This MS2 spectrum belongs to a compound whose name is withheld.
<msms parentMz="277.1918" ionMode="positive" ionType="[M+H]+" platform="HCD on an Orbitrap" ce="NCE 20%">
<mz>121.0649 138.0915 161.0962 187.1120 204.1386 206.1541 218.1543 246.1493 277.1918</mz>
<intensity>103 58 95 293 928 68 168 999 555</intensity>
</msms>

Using [M+H]+, the arithmetic 277.1918 - 1.0073 gives 276.1845 Da for M.
Accurate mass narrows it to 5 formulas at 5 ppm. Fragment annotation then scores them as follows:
C9H24N8S +0.2 ppm, 0%
C13H25FN2O3 -1.4 ppm, 0%
C16H24N2O2 +2.7 ppm, 100%
C14H29O3P -3.3 ppm, 0%
C15H29ClO2 -3.9 ppm, 0%
Flag: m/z 204.1386 has no C9H24N8S-derived formula; C16H24N2O2 gives C13H18NO+.
Fragment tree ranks C16H24N2O2 first (+2.7 ppm, RDBE 6).
Fragment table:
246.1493 C15H20NO2+, loss of methylamine (CH5N)
218.1543 C14H20NO+, loss of C2H5NO
206.1541 C13H20NO+, loss of C3H5NO
204.1386 C13H18NO+, loss of C3H7NO
187.1120 C13H15O+, loss of C3H10N2O
161.0962 C11H13O+, loss of C5H12N2O
138.0915 C8H12NO+, loss of C8H13NO
121.0649 C8H9O+, loss of C8H16N2O
Observed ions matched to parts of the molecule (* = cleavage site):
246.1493 *CCCC(CNC(C)=O)C(*)c1ccc(OC)cc1
218.1543 *CC1CCCN(C)C1c1ccc(OC)cc1
206.1541 *C1CCCN(C)C1c1ccc(OC)cc1
204.1386 *C1CCCN(C)C1c1ccc(OC)cc1
Conclusion: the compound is COc1ccc(C2C(CNC(C)=O)CCCN2C)cc1, formula C16H24N2O2.
